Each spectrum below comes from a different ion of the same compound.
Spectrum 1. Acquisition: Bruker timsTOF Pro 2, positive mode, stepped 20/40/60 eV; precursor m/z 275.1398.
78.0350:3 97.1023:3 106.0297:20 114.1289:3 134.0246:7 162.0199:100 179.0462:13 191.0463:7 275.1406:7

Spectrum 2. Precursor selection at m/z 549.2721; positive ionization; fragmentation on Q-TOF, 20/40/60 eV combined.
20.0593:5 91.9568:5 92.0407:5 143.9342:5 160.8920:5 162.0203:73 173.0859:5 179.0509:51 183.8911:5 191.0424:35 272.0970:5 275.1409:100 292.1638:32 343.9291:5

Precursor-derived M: 274.1325 from 275.1398 as [M+H]+; 274.1324 from 549.2721 as [2M+H]+.
Candidate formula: C15H18N2O3
Annotated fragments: from the [2M+H]+ precursor, 275.1409 C15H19N2O3+; 162.0203 C8H4NO3+
Give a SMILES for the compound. CC(C)C1(CNC(=O)c2cccc3oc(=O)[nH]c23)CC1
